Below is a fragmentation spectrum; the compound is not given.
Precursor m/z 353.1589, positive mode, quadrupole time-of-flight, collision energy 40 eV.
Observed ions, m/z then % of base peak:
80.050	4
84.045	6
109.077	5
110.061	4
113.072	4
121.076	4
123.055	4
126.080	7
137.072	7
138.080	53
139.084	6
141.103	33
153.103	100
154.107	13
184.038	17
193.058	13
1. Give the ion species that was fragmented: [M+H]+
2. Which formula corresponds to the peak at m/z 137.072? C7H9N2O+
3. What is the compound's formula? C17H19F3N4O
4. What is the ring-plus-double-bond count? 9
5. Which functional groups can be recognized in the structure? methoxy, secondary amine, nitrile, benzene ring, pyrazole, trifluoromethyl
6. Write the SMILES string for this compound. C(C)c1nn(C)c(OC)c1CNCc1ccc(C#N)cc1C(F)(F)F
